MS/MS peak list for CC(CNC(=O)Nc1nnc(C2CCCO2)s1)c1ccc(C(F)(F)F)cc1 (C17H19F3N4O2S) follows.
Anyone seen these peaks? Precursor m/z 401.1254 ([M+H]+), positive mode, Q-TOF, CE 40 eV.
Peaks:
71.0490  17 "C4H7O+"
102.0122  26 "C2H4N3S+"
112.0218  3
127.9916  2 "C3H2N3OS+"
142.0436  3 "C5H8N3S+"
152.0284  6
154.0440  25
159.0419  2 "C8H6F3+"
172.0545  100
174.0502  5
198.0338  6
210.0726  3 "C11H10F2NO+"
